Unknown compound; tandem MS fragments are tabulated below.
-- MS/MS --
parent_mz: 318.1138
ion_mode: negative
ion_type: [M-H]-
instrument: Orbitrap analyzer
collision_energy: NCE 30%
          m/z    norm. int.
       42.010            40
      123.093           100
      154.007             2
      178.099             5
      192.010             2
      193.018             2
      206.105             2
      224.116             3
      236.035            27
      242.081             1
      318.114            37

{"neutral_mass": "319.1200", "precursor_ion": "C15H17ClN5O-", "fragments": "236.035 C9H7ClN5O-", "formula": "C15H18ClN5O", "rdbe": "9", "groups": "amide, benzene ring, aryl chloride", "smiles": "O=C(NCc1nnnn1C1CCCCC1)c1ccccc1Cl"}
